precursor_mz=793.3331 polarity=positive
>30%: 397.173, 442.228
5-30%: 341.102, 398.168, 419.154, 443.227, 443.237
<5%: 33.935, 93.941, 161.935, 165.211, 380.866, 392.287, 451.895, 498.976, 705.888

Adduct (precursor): [2M+H]+. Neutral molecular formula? C21H24N4O2S. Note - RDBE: 12. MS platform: Bruker timsTOF Pro 2. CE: 20 eV. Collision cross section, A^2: 285.6.
